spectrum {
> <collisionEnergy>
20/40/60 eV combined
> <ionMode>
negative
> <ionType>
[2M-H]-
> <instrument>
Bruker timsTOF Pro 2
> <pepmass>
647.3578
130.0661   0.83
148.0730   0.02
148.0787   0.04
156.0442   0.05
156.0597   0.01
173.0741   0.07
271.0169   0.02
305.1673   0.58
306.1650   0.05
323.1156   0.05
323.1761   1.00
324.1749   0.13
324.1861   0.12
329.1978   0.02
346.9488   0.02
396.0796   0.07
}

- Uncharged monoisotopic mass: 324.1838
- Formula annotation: C20H24N2O2
- Molecular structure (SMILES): Cc1cc(C)cc(CCNC(=O)NC2c3ccccc3CC2O)c1
- What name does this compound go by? 1-[2-(3,5-dimethylphenyl)ethyl]-3-[(1R,2S)-2-hydroxy-2,3-dihydro-1H-inden-1-yl]urea
